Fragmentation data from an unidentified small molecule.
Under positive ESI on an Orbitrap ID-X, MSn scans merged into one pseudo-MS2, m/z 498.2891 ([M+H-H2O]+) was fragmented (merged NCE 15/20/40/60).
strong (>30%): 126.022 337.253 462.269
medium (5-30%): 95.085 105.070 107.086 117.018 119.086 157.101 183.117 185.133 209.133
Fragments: 462.269 C26H40NO4S+, 337.253 C24H33O+, 126.022 C2H8NO3S+
Formula: C26H45NO7S
Class: Lipids and lipid-like molecules > Steroids and steroid derivatives
Np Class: Terpenoids / Steroids / Cholane steroids
Smiles: CC(CCC(=O)NCCS(=O)(=O)O)C1CCC2C3C(O)CC4CC(O)CCC4(C)C3CC(O)C12C
